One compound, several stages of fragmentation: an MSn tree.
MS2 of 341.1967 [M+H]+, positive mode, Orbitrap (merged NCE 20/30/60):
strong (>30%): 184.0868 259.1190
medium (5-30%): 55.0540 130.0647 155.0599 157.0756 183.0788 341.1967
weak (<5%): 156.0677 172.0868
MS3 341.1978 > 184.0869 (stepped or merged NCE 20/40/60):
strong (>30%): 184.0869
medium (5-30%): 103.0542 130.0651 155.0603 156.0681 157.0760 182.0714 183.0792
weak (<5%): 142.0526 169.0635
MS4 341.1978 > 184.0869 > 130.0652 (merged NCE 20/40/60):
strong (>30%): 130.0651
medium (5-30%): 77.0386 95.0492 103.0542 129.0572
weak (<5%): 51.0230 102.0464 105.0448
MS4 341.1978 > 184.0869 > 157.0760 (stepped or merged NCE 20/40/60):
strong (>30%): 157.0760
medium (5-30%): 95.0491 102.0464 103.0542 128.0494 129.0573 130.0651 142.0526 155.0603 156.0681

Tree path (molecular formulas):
C19H25N4O2+ -(C8H15NO2)-> C11H10N3+ -(C2H2N2)-> C9H8N+
C19H25N4O2+ -(C8H15NO2)-> C11H10N3+ -(CHN)-> C10H9N2+
- what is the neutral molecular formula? C19H24N4O2
- Structure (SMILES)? O=C(COC1CCCCC1)N1CCc2[nH]cnc2C1c1cccnc1
